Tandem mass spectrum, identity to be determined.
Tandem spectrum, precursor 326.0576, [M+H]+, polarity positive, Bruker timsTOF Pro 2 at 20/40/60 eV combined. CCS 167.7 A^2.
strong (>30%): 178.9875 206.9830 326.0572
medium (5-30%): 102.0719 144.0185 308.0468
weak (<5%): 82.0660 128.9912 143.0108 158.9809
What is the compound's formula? C13H12ClF4NO2
Elucidated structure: O=C(c1ccc(Cl)c(C(F)(F)F)c1)N1CC(F)CC1CO
